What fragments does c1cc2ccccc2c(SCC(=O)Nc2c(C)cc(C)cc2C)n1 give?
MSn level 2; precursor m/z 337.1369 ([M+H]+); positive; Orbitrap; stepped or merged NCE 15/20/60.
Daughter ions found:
128.0497(3) C9H6N+
146.0598(10) C9H8NO+
173.0294(6) C10H7NS+
174.0371(81) C10H8NS+
202.0326(100) C11H8NOS+
337.1368(14) C20H21N2OS+
